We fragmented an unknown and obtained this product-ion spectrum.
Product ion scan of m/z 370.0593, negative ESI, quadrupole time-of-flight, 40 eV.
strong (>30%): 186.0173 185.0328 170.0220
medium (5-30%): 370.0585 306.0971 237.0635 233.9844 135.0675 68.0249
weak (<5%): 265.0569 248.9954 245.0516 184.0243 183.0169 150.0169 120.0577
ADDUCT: [M-H]-
FORMULA: C14H12F3N5O2S
NAME: 4-cyano-N-{5H,6H,7H,8H-[1,2,4]triazolo[1,5-a]pyridin-8-yl}-3-(trifluoromethyl)benzene-1-sulfonamide
SMILES: N#Cc1ccc(S(=O)(=O)NC2CCCn3ncnc32)cc1C(F)(F)F
